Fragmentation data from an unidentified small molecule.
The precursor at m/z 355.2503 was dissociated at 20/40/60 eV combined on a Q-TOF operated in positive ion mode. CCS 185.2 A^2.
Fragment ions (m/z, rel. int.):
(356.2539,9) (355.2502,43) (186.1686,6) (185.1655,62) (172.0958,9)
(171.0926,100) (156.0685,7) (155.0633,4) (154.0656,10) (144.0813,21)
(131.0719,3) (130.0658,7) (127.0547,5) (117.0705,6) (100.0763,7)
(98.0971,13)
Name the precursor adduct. [M+H]+. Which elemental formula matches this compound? C21H30N4O. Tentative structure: C1CN(CC2CCCN(Cc3cn[nH]c3-c3cccc(C)c3)C2)CCO1.
